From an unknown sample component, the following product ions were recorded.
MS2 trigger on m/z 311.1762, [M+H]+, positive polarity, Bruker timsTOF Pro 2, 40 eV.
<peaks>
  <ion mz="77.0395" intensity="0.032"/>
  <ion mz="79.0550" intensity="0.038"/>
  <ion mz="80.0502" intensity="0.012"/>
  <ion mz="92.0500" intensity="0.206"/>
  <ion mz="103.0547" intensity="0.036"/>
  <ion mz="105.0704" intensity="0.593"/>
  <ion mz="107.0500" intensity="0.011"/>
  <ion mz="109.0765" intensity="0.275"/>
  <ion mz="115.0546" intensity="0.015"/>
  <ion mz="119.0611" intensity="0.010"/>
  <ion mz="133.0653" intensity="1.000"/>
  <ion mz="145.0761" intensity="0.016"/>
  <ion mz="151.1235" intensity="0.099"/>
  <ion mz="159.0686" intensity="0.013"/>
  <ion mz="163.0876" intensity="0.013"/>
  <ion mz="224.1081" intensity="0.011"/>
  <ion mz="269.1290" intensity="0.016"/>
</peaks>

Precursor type [M+H]+; M(neutral) = 311.1762 - 1.0073 = 310.1689 Da.
Mass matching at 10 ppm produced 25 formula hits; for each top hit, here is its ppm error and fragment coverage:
C16H23FN2O3 -1.1 ppm, 95%
C19H22N2O2 +2.6 ppm, 96%
C12H19FN8O +7.5 ppm, 96%
C16H26N2O2S -8.3 ppm, 95%
Fragment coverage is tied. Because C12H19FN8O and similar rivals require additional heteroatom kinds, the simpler C19H22N2O2 is chosen (+2.6 ppm; RDBE 10).
Sub-formulas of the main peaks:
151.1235 C9H15N2+, loss of C10H8O2
133.0653 C9H9O+, loss of C10H14N2O
109.0765 C6H9N2+, loss of C13H14O2
105.0704 C8H9+, loss of C11H14N2O2
103.0547 C8H7+, loss of C11H16N2O2
92.0500 C6H6N+, loss of C13H17NO2
79.0550 C6H7+, loss of C13H16N2O2
77.0395 C6H5+, loss of C13H18N2O2; phenyl
Here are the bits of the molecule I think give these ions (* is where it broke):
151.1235 *N(Cc1ccccn1)C(C)C
133.0653 *C1CCc2ccccc2O1
109.0765 *N(*)Cc1ccccn1
105.0704 *CCc1ccccc1*
Hit: N-(propan-2-yl)-N-[(pyridin-2-yl)methyl]-3,4-dihydro-2H-1-benzopyran-2-carboxamide, C19H22N2O2, CC(C)N(Cc1ccccn1)C(=O)C1CCc2ccccc2O1
